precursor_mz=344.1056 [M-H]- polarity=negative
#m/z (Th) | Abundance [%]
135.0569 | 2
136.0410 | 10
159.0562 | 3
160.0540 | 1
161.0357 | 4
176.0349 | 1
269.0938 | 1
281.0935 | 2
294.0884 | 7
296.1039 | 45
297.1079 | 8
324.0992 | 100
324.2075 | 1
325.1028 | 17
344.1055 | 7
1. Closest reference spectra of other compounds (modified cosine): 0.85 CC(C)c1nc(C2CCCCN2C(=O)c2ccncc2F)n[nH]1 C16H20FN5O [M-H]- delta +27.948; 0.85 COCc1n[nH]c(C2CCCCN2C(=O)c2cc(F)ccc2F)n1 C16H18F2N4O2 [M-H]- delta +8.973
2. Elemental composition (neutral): C17H16FN3O4
3. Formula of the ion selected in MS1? C17H15FN3O4-
4. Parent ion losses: FH (hydrogen fluoride) to 324.0992
5. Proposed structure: COC(=O)c1ccc(F)c(NCC(=O)Nc2ccc(C(N)=O)cc2)c1
6. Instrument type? Bruker timsTOF Pro 2
7. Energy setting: 20 eV
8. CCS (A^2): 188.7
